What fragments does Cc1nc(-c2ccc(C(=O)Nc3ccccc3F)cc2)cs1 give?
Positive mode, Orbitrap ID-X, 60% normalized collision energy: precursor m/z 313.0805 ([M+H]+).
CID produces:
(83.029, 11) (90.033, 12)[C6H4N+] (91.054, 25) (110.040, 100)[C6H5FN+] (133.010, 3) (134.018, 3) (135.026, 32) (138.035, 13)[C7H5FNO+] (174.037, 59)[C10H8NS+] (176.053, 39)[C10H10NS+] (202.032, 43)[C11H8NOS+]
